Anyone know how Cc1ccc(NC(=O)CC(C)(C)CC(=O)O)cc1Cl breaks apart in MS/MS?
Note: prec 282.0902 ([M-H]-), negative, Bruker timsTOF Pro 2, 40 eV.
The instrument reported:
#M/Z, I(rel) (%), ion
97.065, 12, C6H9O-
140.027, 100, C7H7ClN-
145.054, 6, C9H7NO-
202.123, 4, C13H16NO-
238.100, 66, C13H17ClNO-
